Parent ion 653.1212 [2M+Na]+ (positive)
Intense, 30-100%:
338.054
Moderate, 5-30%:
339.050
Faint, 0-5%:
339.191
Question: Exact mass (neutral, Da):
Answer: 315.0653
Question: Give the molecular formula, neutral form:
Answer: C13H12F3N3OS
Question: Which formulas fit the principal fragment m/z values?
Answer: 338.054 C13H12F3N3NaOS+
Question: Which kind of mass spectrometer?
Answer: Bruker timsTOF Pro 2
Question: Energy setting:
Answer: 60 eV
Question: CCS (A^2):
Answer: 235.6
